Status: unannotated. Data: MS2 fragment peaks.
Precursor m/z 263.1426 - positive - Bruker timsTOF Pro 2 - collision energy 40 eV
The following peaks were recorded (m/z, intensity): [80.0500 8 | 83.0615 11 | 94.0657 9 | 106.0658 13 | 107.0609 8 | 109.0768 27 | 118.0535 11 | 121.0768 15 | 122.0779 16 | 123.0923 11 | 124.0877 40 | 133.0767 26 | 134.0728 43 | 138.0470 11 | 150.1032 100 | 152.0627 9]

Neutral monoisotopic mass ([M+H]+): 263.1426 - 1.0073 = 262.1353 Da
With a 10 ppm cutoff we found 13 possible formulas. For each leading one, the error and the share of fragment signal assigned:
C9H16F2N6O -0.2 ppm, 87%
C12H15FN6 +4.2 ppm, 95%
C12H23O4P +7.4 ppm, 66%
C9H19FN6S -8.7 ppm, 71%
Record: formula C12H15FN6; mass accuracy +4.2 ppm; RDBE 8; chosen by fragment support.
Observed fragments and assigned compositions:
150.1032 C8H12N3+, loss of C4H4FN3
134.0728 C7H8N3+, loss of C5H8FN3
133.0767 C8H9N2+, loss of C4H7FN4
124.0877 C6H10N3+, loss of C6H6FN3
121.0768 C7H9N2+, loss of C5H7FN4
109.0768 C6H9N2+, loss of C6H7FN4
106.0658 C7H8N+, loss of C5H8FN5
Fragment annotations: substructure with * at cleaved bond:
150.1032 *C1CNc2c(c(C)nn2C)C1
109.0768 *Cc1c(C)nn(C)c1*
It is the C12H15FN6 compound drawn as Cc1nn(C)c2c1CC(Nc1cc(F)ncn1)CN2.
